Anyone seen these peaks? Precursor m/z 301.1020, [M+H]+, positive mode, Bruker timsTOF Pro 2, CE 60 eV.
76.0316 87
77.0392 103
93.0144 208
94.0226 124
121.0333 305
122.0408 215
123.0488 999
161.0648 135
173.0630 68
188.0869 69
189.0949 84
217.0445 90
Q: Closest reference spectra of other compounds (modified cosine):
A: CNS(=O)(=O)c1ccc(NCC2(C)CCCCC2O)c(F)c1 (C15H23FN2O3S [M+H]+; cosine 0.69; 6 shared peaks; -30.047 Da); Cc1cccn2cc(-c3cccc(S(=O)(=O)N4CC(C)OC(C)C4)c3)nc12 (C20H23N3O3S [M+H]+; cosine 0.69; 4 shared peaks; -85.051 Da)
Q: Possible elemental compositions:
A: C13H17FN2O3S (+1.1 ppm), C12H22ClFO3S (-5.0 ppm), C10H16ClF3N4O (-5.8 ppm); 48 CHNOPSFCl formulas within 10 ppm
Q: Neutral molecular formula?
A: C13H17FN2O3S
Q: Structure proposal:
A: CNS(=O)(=O)c1ccc(N2CC(O)C3(CC3)C2)c(F)c1
